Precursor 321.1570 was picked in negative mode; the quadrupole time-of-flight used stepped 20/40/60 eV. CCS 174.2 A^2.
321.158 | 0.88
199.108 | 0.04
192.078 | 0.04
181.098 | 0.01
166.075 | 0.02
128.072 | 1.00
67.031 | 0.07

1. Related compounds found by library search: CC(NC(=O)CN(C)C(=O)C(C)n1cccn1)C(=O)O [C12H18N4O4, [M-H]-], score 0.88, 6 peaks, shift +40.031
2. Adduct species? [M-H]-
3. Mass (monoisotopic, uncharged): 322.1641
4. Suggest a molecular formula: C15H22N4O4
5. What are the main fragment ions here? 199.108 C9H15N2O3-, 192.078 C9H10N3O2-, 128.072 C6H10NO2-, 67.031 C3H3N2-
6. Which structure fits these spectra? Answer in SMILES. CC(C(=O)N(C)CC(=O)N1CCC(C(=O)O)CC1)n1cccn1
